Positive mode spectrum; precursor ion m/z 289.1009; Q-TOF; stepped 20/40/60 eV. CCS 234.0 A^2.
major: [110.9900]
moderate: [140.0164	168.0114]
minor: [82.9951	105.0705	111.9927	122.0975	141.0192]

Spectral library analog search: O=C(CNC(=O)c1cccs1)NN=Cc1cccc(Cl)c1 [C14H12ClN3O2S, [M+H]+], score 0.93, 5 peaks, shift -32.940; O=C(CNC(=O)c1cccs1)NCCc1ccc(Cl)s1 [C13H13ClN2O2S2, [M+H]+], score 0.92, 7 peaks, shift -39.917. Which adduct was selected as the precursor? [M+H]+. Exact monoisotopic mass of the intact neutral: 288.0932. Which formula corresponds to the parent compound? C15H16N2O2S. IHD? 9. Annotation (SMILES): Cc1cccc(C)c1NC(=O)CNC(=O)c1cccs1.
